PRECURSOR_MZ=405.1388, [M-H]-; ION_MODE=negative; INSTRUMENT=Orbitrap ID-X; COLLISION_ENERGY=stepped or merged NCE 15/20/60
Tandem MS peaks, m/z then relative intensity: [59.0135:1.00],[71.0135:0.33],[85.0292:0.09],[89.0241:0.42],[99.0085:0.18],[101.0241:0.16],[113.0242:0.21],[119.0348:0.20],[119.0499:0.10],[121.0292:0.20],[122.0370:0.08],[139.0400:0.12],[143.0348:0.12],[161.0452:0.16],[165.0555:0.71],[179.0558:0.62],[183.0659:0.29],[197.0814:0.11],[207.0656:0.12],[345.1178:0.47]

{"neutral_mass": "406.1475", "precursor_ion": "C17H25O11-", "fragments": "345.1178 C15H21O9-, 183.0659 C9H11O4-, 179.0558 C6H11O6-, 165.0555 C9H9O3-, 113.0242 C5H5O3-, 89.0241 C3H5O3-, 71.0135 C3H3O2-, 59.0135 C2H3O2-", "formula": "C17H26O11", "np_class": "Terpenoids / Monoterpenoids / Iridoids monoterpenoids", "groups": "ester, alcohol, glycoside", "smiles": "CC(=O)OC1(C)CC(O)C2(O)C=COC(OC3OC(CO)C(O)C(O)C3O)C12", "name": "8-O-Acetylharpagide"}
